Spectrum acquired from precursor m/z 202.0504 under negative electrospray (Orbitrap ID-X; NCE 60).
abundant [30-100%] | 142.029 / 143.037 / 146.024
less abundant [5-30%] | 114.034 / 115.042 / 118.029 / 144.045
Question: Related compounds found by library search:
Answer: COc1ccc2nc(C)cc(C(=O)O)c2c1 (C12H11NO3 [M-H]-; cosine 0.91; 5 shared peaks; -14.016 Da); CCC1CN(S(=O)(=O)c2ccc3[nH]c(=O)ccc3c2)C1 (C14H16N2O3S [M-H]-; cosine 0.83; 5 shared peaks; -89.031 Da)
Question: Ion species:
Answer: [M-H]-
Question: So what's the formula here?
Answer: C11H9NO3
Question: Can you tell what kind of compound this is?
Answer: Quinolines and derivatives / Quinoline carboxylic acids
Question: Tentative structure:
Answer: COc1ccc2nccc(C(=O)O)c2c1
Question: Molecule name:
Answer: Quininic acid
Question: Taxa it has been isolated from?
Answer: Abutilon theophrasti
